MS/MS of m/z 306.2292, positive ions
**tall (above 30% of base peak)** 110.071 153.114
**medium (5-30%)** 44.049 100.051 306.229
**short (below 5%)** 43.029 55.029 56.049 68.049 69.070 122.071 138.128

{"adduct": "[M+H]+", "formula": "C16H27N5O", "fragments": "153.114 C7H13N4+; 110.071 C5H8N3+; 55.029 C2H3N2+; 44.049 C2H6N+", "groups": "urea; long alkyl chain", "smiles": "CN(Cc1nnc2n1CCC2)C(=O)NC1CCCCCCC1", "instrument": "Orbitrap ID-X, MSn scans merged into one pseudo-MS2", "collision_energy": "NCE 20/30/40/45/60 merged"}
